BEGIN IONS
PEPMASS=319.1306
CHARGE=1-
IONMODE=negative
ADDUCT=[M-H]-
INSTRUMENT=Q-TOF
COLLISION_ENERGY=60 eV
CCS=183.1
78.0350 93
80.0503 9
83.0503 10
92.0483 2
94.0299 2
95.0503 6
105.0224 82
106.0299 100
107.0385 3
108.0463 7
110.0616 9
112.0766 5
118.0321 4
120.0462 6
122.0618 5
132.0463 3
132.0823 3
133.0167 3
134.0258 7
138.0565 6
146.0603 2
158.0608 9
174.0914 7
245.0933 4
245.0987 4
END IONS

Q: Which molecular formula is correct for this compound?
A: C16H20N2O5
Q: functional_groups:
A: ester, amide, lactam, phenol, benzene ring
Q: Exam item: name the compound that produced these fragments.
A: ethyl 2-hydroxy-5-(7-oxoazepane-2-amido)benzoate
Q: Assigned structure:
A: CCOC(=O)c1cc(NC(=O)C2CCCCC(=O)N2)ccc1O
